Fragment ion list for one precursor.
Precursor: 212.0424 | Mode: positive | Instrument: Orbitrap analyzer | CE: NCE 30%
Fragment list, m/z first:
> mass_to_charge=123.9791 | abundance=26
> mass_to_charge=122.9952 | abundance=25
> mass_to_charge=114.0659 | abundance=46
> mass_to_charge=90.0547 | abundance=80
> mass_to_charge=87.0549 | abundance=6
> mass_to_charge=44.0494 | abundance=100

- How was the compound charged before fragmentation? [M+H]+
- Monoisotopic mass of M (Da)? 211.0358
- Neutral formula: C4H10N3O5P
- Ontology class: Amino acids, peptides, and analogues
- Can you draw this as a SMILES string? N(=C(N)N(C)CC(=O)O)P(=O)(O)O
- Known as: Phosphocreatine
